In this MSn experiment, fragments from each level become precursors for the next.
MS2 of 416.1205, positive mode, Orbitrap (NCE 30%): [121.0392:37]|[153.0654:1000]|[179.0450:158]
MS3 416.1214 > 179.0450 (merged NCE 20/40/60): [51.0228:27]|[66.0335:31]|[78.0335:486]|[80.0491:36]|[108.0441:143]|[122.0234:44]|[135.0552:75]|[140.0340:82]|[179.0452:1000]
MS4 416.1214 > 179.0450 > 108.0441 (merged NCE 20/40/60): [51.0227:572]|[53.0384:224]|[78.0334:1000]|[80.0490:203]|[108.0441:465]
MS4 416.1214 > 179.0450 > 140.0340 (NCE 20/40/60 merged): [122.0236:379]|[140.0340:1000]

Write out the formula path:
C21H17F3N3O3+ -(C13H10F3N)-> C8H7N2O3+ -(C2HNO2)-> C6H6NO+
C21H17F3N3O3+ -(C13H10F3N)-> C8H7N2O3+ -(C2HN)-> C6H6NO3+
- In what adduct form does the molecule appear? [M+H]+
- Determine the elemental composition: C21H16F3N3O3
- SMILES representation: COc1ccncc1C(=O)NC(=O)Nc1ccc(-c2ccccc2)c(C(F)(F)F)c1
- Which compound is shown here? S1P1 Agonist III
